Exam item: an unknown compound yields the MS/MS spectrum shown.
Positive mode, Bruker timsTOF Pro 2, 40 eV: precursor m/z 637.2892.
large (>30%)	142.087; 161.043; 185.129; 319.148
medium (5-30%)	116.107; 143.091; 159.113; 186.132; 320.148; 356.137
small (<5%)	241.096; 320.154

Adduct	[2M+H]+
Formula	C17H22N2O2S
Groups	alcohol; urea; benzene ring; piperidine; thiophene
Smiles	CC(NC(=O)N1CCC(CO)CC1)c1csc2ccccc12
